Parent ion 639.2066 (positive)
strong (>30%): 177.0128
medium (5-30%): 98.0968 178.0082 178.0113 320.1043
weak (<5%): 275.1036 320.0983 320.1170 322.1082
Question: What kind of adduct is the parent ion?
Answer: [2M+H]+
Question: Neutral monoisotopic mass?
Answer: 319.0991
Question: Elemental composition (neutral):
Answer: C15H17N3O3S
Question: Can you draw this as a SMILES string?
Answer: c1cc(-c2ccc(C(=O)N3CCC(C)CC3C(=O)O)s2)n[nH]1
Question: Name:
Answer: 4-methyl-1-[5-(1H-pyrazol-3-yl)thiophene-2-carbonyl]piperidine-2-carboxylic acid
Question: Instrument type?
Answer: Bruker timsTOF Pro 2
Question: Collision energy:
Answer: 40 eV
Question: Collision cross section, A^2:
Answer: 245.0
